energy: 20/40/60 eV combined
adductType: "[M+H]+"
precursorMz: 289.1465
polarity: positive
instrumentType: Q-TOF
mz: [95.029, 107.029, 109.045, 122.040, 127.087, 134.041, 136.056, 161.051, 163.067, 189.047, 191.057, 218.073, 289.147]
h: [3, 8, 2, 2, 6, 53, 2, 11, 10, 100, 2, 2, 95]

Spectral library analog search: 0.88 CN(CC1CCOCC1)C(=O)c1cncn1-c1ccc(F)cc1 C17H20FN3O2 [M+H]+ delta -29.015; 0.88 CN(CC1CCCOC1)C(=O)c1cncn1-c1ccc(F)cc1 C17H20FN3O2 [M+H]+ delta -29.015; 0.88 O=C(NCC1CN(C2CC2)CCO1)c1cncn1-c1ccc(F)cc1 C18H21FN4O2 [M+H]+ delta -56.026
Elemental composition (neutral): C15H17FN4O
Annotated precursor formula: C15H18FN4O+
Equivalents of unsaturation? 9
Elucidated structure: NCC1CCN(C(=O)c2cncn2-c2ccc(F)cc2)C1
